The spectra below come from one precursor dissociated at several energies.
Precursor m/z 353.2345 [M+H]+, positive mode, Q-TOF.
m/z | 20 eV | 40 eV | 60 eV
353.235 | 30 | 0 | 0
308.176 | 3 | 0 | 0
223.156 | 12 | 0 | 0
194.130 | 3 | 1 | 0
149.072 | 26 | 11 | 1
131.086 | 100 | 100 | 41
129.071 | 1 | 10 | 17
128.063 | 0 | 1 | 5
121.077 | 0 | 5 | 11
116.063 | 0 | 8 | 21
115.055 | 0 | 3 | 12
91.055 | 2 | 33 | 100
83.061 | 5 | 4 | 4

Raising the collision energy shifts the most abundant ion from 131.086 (C10H11+) to 91.055 (C7H7+).
1. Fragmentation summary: 223.156 C11H19N4O+, 149.072 C8H9N2O+, 131.086 C10H11+, 129.071 C10H9+, 121.077 C7H9N2+, 116.063 C9H8+, 115.055 C9H7+, 91.055 C7H7+
2. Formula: C21H28N4O
3. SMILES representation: CCN1C(=O)CC(CNCC(C)=Cc2ccccc2)C1c1nccn1C
